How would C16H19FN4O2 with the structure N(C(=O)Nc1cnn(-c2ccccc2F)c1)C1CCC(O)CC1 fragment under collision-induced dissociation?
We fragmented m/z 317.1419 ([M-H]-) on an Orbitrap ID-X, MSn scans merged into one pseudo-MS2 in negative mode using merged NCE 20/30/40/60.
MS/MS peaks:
30-100%: [121.041; 140.071 [C7H10NO2-]; 149.052; 150.067 [C7H8N3O-]; 176.062 [C9H7FN3-]; 317.140]
5-30%: [41.998 [CNO-]; 44.014 [CH2NO-]; 75.024 [C6H3-]; 95.030 [C6H4F-]; 108.057; 156.056 [C9H6N3-]]
